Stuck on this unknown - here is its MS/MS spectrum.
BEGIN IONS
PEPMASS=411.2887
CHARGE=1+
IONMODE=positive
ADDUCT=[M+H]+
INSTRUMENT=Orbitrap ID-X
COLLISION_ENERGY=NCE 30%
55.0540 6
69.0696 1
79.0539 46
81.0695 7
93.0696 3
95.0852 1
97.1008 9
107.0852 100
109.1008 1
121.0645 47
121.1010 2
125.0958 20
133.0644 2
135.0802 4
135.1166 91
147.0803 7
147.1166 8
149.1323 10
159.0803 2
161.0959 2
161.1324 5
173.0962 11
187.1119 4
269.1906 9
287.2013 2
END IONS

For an [M+H]+ ion, the uncharged species has mass 411.2887 - 1.0073 = 410.2814 Da.
Candidates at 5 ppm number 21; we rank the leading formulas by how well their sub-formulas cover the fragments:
C27H38O3 -1.6 ppm, 100%
C20H35FN6O2 +2.1 ppm, 100%
C23H34N6O +4.9 ppm, 100%
C21H39N4O2P +0.9 ppm, 98%
C20H38N6OS -3.3 ppm, 98%
Tied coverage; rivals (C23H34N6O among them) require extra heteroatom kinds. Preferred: C27H38O3, -1.6 ppm, RDBE 9.
What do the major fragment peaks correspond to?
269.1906 C19H25O+, loss of C8H14O2
173.0962 C12H13O+, loss of C15H26O2
149.1323 C11H17+, loss of C16H22O3
135.1166 C10H15+, loss of C17H24O3
125.0958 C8H13O+, loss of C19H26O2
121.0645 C8H9O+, loss of C19H30O2
107.0852 C8H11+, loss of C19H28O3
97.1008 C7H13+, loss of C20H26O3
79.0539 C6H7+, loss of C21H32O3
For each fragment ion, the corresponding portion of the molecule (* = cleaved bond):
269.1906 *C1CCC2C3CCC4=CC(=O)C=CC4(C)C3CCC12C
173.0962 *CC1C(*)CCC2=CC(=O)C=CC21C
125.0958 *C(=O)CCC1CCCC1
121.0645 *CC1=CC(=O)C=CC1(*)C
Hit: Boldenone Cypionate, C27H38O3, CC12C=CC(=O)C=C1CCC1C2CCC2(C)C(OC(=O)CCC3CCCC3)CCC12
